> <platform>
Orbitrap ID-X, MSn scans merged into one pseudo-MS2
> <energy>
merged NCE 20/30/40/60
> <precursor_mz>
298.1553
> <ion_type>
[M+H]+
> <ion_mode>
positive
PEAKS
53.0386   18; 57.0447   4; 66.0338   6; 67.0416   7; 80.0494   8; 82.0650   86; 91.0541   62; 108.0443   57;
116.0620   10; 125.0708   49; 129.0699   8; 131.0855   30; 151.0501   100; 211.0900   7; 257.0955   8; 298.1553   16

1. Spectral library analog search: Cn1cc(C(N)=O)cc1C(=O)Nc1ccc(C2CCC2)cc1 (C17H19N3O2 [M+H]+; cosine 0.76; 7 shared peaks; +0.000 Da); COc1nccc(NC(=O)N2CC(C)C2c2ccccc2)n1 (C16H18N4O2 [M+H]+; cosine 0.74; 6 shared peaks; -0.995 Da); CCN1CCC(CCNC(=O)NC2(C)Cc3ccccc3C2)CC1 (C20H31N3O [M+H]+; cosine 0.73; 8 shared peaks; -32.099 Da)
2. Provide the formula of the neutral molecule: C17H19N3O2
3. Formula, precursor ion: C17H20N3O2+
4. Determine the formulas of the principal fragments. 151.0501 C7H7N2O2+; 91.0541 C7H7+; 82.0650 C5H8N+
5. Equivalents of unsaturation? 10
6. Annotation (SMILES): Cn1cc(C(N)=O)cc1C(=O)NCC1CC1c1ccccc1
